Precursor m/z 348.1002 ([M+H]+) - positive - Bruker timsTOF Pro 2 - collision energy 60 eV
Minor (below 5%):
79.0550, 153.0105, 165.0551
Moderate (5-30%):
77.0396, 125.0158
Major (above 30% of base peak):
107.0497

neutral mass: 347.0924
precursor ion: C18H19ClNO4+
fragments: 125.0158 C7H6Cl+; 107.0497 C7H7O+; 77.0396 C6H5+
diagnostic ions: 125.0158 = chlorobenzyl; 107.0497 = hydroxybenzyl; 77.0396 = phenyl
formula: C18H18ClNO4
rdbe: 10
groups: carboxylic acid, amide, benzene ring, aryl chloride
smiles: Cc1ccc(C(=O)N(C)Cc2ccc(OCC(=O)O)cc2)cc1Cl
name: 2-(4-{[1-(3-chloro-4-methylphenyl)-N-methylformamido]methyl}phenoxy)acetic acid
